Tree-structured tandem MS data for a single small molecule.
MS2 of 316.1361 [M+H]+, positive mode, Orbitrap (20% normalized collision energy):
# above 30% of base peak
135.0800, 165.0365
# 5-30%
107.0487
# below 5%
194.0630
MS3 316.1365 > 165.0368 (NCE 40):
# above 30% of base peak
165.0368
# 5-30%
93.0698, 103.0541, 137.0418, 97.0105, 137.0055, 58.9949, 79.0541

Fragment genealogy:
C18H22NO2S+ -(C9H13NO)-> C9H9OS+
Proposed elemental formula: C18H21NO2S. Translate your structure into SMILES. CCOc1ccc(CNC(=O)c2cc3c(s2)CCCC3)cc1.
